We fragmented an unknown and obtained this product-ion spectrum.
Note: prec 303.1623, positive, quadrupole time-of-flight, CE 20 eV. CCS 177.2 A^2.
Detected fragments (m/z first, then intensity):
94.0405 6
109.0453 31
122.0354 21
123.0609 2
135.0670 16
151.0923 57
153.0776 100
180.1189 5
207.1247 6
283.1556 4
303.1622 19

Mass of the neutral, [M+H]+ basis: 303.1623 - 1.0073 = 302.1550 Da
Formula: C16H19FN4O, +2.4 ppm, RDBE 9 (one of 23 candidates at 10 ppm).
Peak-by-peak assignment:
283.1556 C16H19N4O+, loss of hydrogen fluoride (FH)
207.1247 C10H15N4O+, loss of C6H5F
180.1189 C11H15FN+, loss of C5H5N3O
153.0776 C6H9N4O+, loss of C10H11F
151.0923 C10H12F+, loss of C6H8N4O
135.0670 C6H7N4+, loss of C10H13FO
122.0354 C5H4N3O+, loss of C11H16FN
109.0453 C7H6F+, loss of C9H14N4O; fluorobenzyl
94.0405 C4H4N3+, loss of C12H16FNO
The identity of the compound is CC(C)C(c1ccc(F)cc1)N(C)C(=O)c1nccnc1N, formula C16H19FN4O.
